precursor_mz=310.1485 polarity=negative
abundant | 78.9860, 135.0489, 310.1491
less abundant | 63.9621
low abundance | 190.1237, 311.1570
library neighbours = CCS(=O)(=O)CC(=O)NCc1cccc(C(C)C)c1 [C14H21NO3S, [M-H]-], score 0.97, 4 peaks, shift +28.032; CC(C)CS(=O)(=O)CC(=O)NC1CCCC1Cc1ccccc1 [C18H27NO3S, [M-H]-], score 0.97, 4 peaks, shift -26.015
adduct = [M-H]-
formula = C16H25NO3S
smiles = C(C)(NC(=O)CS(=O)(=O)CC(C)C)c1cc(C)cc(C)c1
name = N-[1-(3,5-dimethylphenyl)ethyl]-2-(2-methylpropanesulfonyl)acetamide
instrument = Bruker timsTOF Pro 2
collision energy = stepped 20/40/60 eV
ccs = 180.8
